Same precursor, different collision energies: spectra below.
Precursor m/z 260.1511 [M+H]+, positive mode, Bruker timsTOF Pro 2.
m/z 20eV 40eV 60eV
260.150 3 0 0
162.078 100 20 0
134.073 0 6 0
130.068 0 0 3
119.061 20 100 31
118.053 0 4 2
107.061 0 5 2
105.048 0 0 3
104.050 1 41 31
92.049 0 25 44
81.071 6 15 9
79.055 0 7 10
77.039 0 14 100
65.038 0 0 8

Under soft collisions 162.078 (C7H8N5+) leads; under hard collisions 77.039 (C6H5+) leads.
FRAGMENTS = 162.078 C7H8N5+; 81.071 C6H9+; 77.039 C6H5+
FORMULA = C13H17N5O
SMILES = OC1CCC(Nc2nnnn2-c2ccccc2)CC1
